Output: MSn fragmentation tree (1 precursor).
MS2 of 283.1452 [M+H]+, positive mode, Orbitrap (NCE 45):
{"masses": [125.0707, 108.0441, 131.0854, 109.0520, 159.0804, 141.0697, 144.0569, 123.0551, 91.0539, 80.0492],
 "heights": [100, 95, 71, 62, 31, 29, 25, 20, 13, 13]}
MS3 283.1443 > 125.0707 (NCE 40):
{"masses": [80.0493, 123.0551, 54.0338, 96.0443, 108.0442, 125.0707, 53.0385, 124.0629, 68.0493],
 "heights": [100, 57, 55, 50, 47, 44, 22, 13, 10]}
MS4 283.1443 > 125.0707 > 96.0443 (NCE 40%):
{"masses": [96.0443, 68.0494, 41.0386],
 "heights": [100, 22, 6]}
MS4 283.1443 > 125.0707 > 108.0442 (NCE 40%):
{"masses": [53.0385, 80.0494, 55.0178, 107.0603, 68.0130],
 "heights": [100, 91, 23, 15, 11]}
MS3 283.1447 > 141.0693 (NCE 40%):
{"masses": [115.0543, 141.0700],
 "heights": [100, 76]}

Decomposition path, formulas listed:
C17H19N2O2+ -(C11H10O)-> C6H9N2O+ -(CH3N)-> C5H6NO+
C17H19N2O2+ -(C11H10O)-> C6H9N2O+ -(H3N)-> C6H6NO+
C17H19N2O2+ -(C6H10N2O2)-> C11H9+
FORMULA	C17H18N2O2
SMILES	CC1(c2ccccc2)CC1C(=O)NCc1cncc(O)c1
